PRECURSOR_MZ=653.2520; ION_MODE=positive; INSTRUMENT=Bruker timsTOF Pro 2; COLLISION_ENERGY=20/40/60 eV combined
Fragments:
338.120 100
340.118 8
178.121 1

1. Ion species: [2M+Na]+
2. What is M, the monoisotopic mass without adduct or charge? 315.1304
3. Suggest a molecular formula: C15H22FNO3S
4. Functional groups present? amide; sulfone; benzene ring; aryl fluoride
5. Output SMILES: CCCN(CCC)C(=O)C(C)S(=O)(=O)c1ccc(F)cc1
